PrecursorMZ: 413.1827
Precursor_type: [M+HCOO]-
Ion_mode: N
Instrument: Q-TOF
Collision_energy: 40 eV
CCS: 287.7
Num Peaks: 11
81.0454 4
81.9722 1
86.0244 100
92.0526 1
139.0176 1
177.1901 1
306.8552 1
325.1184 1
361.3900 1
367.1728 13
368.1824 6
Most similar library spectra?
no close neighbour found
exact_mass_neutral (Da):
368.1848
Write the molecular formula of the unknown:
C20H24N4O3
Determine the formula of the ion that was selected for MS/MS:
C21H25N4O5-
Exercise: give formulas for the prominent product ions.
368.1824 C20H24N4O3-, 86.0244 C3H4NO2-, 81.0454 C4H5N2-
Structure, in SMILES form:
c1(NC(=O)c2cnn(C3CCCC3)c2C)ccc(CN2CCOC2=O)cc1
